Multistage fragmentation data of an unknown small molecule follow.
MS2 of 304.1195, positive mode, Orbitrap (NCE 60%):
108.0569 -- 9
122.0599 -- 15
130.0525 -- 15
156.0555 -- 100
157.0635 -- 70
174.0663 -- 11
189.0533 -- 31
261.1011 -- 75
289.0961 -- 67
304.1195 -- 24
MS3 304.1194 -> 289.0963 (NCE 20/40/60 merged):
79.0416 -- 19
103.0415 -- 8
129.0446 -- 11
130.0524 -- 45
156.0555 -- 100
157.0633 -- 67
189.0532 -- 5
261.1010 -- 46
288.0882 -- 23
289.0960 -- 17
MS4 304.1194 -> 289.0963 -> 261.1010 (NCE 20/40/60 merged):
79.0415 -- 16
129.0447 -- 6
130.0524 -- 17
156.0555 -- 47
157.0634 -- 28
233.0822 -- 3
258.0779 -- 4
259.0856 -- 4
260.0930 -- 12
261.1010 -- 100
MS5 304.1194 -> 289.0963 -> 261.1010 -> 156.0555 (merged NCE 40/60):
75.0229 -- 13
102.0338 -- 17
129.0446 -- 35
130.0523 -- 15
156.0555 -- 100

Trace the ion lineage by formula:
C17H14N5O+ -(CH3)-> C16H11N5O+ -(CO)-> C15H11N5+
Q: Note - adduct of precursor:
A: [M+H]+
Q: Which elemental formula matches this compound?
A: C17H13N5O
Q: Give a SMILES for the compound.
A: COc1ccc(-c2nc3nccc(-c4ccncc4)n3n2)cc1
